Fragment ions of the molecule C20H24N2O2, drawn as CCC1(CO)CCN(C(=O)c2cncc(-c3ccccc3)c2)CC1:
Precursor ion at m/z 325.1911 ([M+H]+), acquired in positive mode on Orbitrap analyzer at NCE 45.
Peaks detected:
124.1117	7
125.0959	3
129.0697	6
142.1225	35
156.0805	8
182.0601	3
184.0757	100
325.1918	9
